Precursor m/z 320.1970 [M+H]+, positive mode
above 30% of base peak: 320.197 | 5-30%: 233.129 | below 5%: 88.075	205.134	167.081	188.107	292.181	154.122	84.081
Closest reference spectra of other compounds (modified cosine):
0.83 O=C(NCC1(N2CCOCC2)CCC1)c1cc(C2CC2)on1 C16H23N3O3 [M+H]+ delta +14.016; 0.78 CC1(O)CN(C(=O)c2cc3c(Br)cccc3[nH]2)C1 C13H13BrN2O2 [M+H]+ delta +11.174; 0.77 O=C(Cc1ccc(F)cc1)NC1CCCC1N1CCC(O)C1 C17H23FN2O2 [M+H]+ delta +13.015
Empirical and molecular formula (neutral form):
C17H25N3O3
What's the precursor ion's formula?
C17H26N3O3+
Does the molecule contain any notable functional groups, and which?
amide; tertiary amine; morpholine
Give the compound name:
N-{[1-(morpholin-4-yl)cyclobutyl]methyl}-4,5,6,7-tetrahydro-1,2-benzoxazole-3-carboxamide
Compound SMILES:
N(CC1(N2CCOCC2)CCC1)C(=O)c1noc2c1CCCC2
MS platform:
Orbitrap ID-X
CE:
NCE 20
